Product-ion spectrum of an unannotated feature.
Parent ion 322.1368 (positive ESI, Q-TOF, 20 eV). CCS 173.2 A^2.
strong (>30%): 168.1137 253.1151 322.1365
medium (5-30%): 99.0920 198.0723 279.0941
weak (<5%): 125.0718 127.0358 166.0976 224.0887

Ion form [M+H]+; neutral M computed as 322.1368 - 1.0073 = 321.1295.
formula_candidates=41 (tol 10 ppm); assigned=C16H17F2N3O2; error=+2.0 ppm; rdbe=9
Breaking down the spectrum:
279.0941 C14H13F2N2O2+, loss of C2H5N
253.1151 C13H15F2N2O+, loss of C3H3NO
198.0723 C10H10F2NO+, loss of C6H8N2O
168.1137 C8H14N3O+, loss of C8H4F2O
99.0920 C5H11N2+, loss of C11H7F2NO2
Rough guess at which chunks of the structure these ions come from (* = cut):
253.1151 *CN1CCN(C(=O)Cc2cccc(F)c2F)CC1
168.1137 *N1CCN(Cc2ccon2)CC1
99.0920 *CN1CCN(*)CC1
Here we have 2-(2,3-difluorophenyl)-1-{4-[(1,2-oxazol-3-yl)methyl]piperazin-1-yl}ethan-1-one, C16H17F2N3O2, whose SMILES is C1CN(Cc2ccon2)CCN1C(=O)Cc1cccc(F)c1F.
